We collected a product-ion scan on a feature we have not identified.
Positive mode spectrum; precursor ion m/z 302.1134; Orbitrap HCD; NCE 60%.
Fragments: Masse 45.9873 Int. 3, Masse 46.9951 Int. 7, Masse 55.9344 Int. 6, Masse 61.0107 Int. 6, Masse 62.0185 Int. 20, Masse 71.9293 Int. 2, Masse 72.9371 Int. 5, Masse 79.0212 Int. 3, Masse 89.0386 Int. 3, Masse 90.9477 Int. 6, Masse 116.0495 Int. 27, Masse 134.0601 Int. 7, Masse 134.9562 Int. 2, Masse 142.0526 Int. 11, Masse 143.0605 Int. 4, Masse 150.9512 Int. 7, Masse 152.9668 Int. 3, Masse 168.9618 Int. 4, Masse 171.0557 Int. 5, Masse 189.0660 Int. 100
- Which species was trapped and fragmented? [M+H]+
- what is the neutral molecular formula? C15H15N3O4
- Which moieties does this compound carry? carboxylic acid, amide, benzene ring, pyrazole
- Connectivity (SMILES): O=C(NC1(C(=O)O)CCOC1)c1ccn(-c2ccccc2)n1
